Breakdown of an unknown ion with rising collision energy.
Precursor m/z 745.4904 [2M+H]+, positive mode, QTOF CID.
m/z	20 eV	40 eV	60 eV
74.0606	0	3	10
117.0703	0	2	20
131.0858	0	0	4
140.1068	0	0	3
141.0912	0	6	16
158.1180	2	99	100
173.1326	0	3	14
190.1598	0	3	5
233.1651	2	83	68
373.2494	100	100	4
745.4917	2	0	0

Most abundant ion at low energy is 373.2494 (C22H33N2O3+); at high energy it is 158.1180 (C8H16NO2+).
Elemental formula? C22H32N2O3
Candidate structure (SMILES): CC(C)C1CC(CNC(=O)NC2CCOC3(CCOC3)C2)c2ccccc21
